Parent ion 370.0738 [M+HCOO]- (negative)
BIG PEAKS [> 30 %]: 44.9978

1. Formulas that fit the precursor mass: C15H17Cl2N3O (+2.2 ppm), C14H17ClN3O2P (+2.8 ppm), C12H13FN5O3P (+4.9 ppm); 36 CHNOPSFCl formulas within 5 ppm
2. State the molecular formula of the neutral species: C15H17Cl2N3O
3. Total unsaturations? 8
4. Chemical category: Phenylpropanoids and polyketides / Cinnamyl alcohols
5. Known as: Diniconazole
6. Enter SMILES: CC(C)(C)C(O)C(=Cc1ccc(Cl)cc1Cl)n1cncn1
7. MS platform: Orbitrap ID-X
8. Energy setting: 60% (normalized)
